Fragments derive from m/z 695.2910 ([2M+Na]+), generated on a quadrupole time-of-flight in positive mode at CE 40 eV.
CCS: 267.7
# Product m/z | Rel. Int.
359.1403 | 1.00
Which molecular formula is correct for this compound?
C17H24N2O3S
Formula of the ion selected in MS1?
C34H48N4NaO6S2+
Fragmentation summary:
359.1403 C17H24N2NaO3S+
